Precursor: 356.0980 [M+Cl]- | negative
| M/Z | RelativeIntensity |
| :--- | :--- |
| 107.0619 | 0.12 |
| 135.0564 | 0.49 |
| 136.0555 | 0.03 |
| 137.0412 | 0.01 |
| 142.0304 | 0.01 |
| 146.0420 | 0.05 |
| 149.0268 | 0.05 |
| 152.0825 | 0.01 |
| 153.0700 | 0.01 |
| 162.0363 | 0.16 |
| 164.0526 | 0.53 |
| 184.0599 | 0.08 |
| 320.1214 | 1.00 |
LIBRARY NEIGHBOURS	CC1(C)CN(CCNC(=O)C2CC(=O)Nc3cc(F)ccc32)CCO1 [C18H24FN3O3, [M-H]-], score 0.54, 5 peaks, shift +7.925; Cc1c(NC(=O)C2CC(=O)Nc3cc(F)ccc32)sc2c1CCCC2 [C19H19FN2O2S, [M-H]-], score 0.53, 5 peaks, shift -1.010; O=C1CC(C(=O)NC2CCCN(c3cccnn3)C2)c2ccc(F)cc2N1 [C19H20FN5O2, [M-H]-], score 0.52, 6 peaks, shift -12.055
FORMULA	C16H17F2N3O2
PRECURSOR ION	C16H17ClF2N3O2-
SMILES	c1cc(F)cc(CCC(=O)NC2(c3ncc[nH]3)CCOC2)c1F
INSTRUMENT	Bruker timsTOF Pro 2
COLLISION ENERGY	20/40/60 eV combined
CCS	177.9
